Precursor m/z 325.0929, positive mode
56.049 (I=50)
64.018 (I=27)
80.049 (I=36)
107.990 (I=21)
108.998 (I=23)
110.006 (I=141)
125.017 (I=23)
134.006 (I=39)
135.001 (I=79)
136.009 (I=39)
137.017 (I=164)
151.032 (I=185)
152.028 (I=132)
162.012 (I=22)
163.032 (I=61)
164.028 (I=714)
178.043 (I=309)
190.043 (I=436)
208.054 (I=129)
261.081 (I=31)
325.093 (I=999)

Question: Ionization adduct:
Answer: [M+H]+
Question: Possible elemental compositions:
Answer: C14H14F2N4OS (0.0 ppm), C12H16F3N2O3P (+1.7 ppm), C11H21ClF3O3P (-3.9 ppm), C16H15ClF2N2O (+4.7 ppm); 38 CHNOPSFCl formulas within 5 ppm
Question: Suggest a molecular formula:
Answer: C14H14F2N4OS
Question: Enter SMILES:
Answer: O=C(NC1CN(c2ncnc3ccsc23)C1)C1CC(F)(F)C1
Question: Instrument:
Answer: Orbitrap ID-X, MSn scans merged into one pseudo-MS2
Question: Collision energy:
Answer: stepped or merged NCE 20/40/45/60
